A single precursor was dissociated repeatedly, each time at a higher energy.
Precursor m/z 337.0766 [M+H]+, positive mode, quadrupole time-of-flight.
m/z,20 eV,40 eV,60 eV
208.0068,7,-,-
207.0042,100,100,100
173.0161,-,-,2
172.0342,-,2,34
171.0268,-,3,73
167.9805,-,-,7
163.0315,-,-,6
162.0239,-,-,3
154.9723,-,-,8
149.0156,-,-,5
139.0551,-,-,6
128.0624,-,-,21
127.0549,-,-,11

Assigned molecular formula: C16H17ClN2O2S
SMILES: NC(=O)C1CN(Cc2ccc(-c3cccc(Cl)c3)s2)CCO1
